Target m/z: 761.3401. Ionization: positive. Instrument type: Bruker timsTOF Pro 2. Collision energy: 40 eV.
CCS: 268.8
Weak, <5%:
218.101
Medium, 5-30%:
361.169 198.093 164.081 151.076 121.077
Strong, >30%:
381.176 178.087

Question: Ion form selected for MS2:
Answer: [2M+H]+
Question: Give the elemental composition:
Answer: C18H22F2N4O3
Question: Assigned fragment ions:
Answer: 164.081 C8H10N3O+
Question: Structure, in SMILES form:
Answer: CCOc1cccc(CNC(=O)NC2CCc3[nH]ncc3C2)c1OC(F)F
